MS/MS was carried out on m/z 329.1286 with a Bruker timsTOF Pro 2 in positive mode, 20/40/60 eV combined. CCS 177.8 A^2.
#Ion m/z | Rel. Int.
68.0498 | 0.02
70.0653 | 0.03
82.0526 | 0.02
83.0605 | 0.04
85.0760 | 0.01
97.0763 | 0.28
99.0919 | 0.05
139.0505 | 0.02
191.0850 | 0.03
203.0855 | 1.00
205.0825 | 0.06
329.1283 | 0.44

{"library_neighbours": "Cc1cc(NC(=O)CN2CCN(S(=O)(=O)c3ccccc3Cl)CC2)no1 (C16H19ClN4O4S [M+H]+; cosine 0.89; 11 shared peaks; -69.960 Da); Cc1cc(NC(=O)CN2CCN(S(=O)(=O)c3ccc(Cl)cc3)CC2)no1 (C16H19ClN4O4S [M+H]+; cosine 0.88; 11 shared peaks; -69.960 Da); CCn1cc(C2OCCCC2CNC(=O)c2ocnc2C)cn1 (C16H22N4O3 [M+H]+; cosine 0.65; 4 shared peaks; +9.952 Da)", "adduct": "[M+H]+", "candidate_formulas": "C13H20N4O4S (+2.4 ppm), C16H16F4N2O (+4.4 ppm), C11H17FN8OS (-5.1 ppm); 59 CHNOPSFCl formulas within 10 ppm", "formula": "C13H20N4O4S", "fragments": "203.0855 C8H15N2O2S+, 191.0850 C7H15N2O2S+, 99.0919 C5H11N2+, 97.0763 C5H9N2+, 83.0605 C4H7N2+", "groups": "amide, tertiary amine, sulfonamide, piperazine", "smiles": "Cc1cc(NC(=O)CN2CCN(S(=O)(=O)C3CC3)CC2)no1", "name": "2-[4-(cyclopropanesulfonyl)piperazin-1-yl]-N-(5-methyl-1,2-oxazol-3-yl)acetamide"}
